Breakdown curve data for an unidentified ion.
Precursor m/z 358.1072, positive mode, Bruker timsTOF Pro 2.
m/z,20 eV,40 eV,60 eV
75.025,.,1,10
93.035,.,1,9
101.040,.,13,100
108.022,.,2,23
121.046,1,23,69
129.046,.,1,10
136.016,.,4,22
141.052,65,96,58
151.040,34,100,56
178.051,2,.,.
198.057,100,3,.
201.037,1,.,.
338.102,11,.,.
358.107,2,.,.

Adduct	[M+H]+
Fragments	338.102 C17H15F3NO3+; 198.057 C9H9FNO3+; 151.040 C8H7O3+
Formula	C17H15F4NO3
Smiles	COc1cccc(C(=O)NC(C)c2ccc(F)cc2F)c1OC(F)F
Name	2-(difluoromethoxy)-N-[1-(2,4-difluorophenyl)ethyl]-3-methoxybenzamide
